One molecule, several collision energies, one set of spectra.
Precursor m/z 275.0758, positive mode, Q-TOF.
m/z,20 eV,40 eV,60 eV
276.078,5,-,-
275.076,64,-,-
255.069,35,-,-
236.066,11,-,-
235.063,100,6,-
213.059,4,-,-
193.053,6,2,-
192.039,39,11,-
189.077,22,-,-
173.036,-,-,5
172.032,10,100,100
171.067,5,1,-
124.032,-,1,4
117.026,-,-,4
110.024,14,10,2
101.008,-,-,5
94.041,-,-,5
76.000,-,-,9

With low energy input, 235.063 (C10H8FN4O2+) is the prominent product ion; with high energy input, 172.032 (C6H4F2N3O+) is.
What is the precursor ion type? [M+H]+. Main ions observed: 255.069 C10H9F2N4O2+; 235.063 C10H8FN4O2+; 192.039 C6H5F3N3O+; 189.077 C9H9N4O+; 172.032 C6H4F2N3O+; 110.024 C5H4NO2+. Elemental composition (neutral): C10H9F3N4O2. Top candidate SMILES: Cc1cc(C(=O)Nc2cn(C)nc2C(F)(F)F)no1.
